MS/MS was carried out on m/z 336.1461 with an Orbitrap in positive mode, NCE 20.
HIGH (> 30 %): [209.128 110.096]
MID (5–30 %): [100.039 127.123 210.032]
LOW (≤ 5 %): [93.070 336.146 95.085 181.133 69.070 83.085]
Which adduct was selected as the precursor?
[M+H]+
Possible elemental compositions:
C11H23F2NO8 (-1.0 ppm), C10H18F5N5O2 (+2.3 ppm), C17H22ClN3O2 (-3.7 ppm); 26 CHNOPSFCl formulas within 5 ppm
What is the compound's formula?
C17H22ClN3O2
Structure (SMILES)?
CCC1CCCC1=NNC(=O)CCC(=O)Nc1ccccc1Cl
